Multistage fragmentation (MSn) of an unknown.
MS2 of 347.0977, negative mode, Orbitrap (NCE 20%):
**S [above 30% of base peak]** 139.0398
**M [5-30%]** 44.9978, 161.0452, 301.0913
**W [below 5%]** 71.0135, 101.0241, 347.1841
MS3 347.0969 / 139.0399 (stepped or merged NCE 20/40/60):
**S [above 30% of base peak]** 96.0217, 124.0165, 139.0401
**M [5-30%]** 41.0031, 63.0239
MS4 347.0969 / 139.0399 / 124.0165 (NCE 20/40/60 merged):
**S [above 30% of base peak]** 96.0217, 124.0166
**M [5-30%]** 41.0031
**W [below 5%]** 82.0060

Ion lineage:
C14H19O10-, minus C7H12O7 gives C7H7O3-, minus CH3 gives C6H4O3-
PRECURSOR_TYPE:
[M+HCOO]-
What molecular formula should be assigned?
C13H18O8
Molecular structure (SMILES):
c1(OC)cc(O)cc(OC2OC(CO)C(O)C(O)C2O)c1
What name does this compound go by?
3-methoxy-5-hydroxyphenol-1-O-beta-d-glucopyranoside
